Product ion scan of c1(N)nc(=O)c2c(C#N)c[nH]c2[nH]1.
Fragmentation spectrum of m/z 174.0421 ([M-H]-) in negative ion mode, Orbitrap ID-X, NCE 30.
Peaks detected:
129.0197 ... 20; 131.0352 ... 20; 157.0147 ... 100; 174.0412 ... 37
